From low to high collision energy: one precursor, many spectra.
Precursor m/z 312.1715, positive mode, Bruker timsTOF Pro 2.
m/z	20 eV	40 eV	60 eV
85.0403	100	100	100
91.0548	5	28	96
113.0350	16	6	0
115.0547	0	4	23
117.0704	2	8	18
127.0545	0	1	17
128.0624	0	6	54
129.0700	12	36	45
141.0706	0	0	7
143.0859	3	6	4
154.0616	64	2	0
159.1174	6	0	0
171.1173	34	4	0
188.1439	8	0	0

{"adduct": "[M+H]+", "formula": "C18H21N3O2", "smiles": "C1CCCC12CN(C(=O)Nc1conc1C)C2c1ccccc1"}
